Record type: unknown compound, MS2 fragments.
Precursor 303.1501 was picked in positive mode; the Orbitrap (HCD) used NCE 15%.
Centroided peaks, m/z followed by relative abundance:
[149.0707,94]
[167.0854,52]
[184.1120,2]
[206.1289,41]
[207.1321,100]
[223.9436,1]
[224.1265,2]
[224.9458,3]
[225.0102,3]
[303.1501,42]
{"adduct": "[M+H-H2O]+", "neutral_mass": "320.1525", "formula": "C20H20N2O2", "rdbe": "12", "smiles": "O=C(NCCC(O)c1cccc2ccccc12)Nc1ccccc1"}
